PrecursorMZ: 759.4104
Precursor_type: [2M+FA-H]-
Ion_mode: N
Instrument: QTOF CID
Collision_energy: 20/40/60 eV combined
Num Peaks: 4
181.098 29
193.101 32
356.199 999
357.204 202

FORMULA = C20H27N3O3
FRAGMENTS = 356.199 C20H26N3O3-
GROUPS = amide; lactam; benzene ring; pyrrolidine
SMILES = CCCc1ccc(C(=O)N2CCC(NC(=O)C3CCCC(=O)N3)C2)cc1
NAME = (2R)-6-oxo-N-[(3S)-1-(4-propylbenzoyl)pyrrolidin-3-yl]piperidine-2-carboxamide
